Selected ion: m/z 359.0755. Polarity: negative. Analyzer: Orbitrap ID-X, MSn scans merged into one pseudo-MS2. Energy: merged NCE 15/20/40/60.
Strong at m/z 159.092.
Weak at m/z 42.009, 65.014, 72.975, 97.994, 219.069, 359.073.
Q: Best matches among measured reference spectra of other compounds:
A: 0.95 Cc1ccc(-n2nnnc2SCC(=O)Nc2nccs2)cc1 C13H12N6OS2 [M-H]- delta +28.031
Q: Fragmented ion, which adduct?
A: [M-H]-
Q: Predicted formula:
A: C15H16N6OS2
Q: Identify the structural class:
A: Tetrazoles
Q: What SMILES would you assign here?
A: n1nnc(SCC(=O)Nc2nccs2)n1-c1c(C)cc(C)cc1C
